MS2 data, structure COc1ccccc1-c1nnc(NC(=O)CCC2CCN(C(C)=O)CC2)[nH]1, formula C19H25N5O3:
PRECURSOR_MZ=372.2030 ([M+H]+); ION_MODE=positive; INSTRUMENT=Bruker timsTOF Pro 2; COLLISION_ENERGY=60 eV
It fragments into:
Masse 93.070, Int. 3
Masse 95.086, Int. 3
Masse 112.112, Int. 2
Masse 120.045, Int. 9
Masse 121.052, Int. 3
Masse 122.097, Int. 18
Masse 134.056, Int. 4
Masse 140.107, Int. 11
Masse 148.071, Int. 9
Masse 176.070, Int. 100
Masse 191.093, Int. 41
Collision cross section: 186.8
